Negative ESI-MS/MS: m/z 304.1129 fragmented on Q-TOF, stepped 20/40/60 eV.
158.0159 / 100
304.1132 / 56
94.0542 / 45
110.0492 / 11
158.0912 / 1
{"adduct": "[M-H]-", "neutral_mass": "305.1198", "formula": "C15H19N3O2S", "fragments": "158.0159 C5H6N2O2S-; 94.0542 C5H6N2-", "smiles": "Cc1ccc2c(c1)CCCN2S(=O)(=O)c1c(C)n[nH]c1C", "name": "1-[(3,5-dimethyl-1H-pyrazol-4-yl)sulfonyl]-6-methyl-1,2,3,4-tetrahydroquinoline"}
